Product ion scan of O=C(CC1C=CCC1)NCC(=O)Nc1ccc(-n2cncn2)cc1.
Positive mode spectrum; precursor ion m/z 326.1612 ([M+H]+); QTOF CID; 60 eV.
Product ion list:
big peaks, over 30%: 187.062 [C9H7N4O+]
mid-size peaks, 5 to 30%: 107.061 [C6H7N2+] 117.045 [C7H5N2+] 118.053 [C7H6N2+] 119.061 [C7H7N2+] 132.056 133.063 134.072 144.056 [C8H6N3+] 145.040 [C8H5N2O+] 145.064 146.071 [C8H8N3+] 160.052 160.075 161.082 [C8H9N4+] 173.083 [C9H9N4+] 201.077 [C10H9N4O+]
small peaks, up to 5%: 90.034 [C6H4N+] 104.050 [C7H6N+] 216.089 [C10H10N5O+]
CCS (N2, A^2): 192.6
